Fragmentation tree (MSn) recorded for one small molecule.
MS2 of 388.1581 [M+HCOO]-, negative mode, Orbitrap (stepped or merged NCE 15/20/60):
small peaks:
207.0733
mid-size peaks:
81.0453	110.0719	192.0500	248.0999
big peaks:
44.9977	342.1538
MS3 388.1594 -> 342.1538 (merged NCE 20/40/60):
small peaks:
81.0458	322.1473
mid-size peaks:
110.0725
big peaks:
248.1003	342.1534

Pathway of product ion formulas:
C19H20F2N5O2- -(CH2O2)-> C18H18F2N5-
- Anyone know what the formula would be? C18H19F2N5
- Report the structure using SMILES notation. Cc1cn[nH]c1CNC1CCc2nc(-c3ccc(F)cc3F)cn2C1
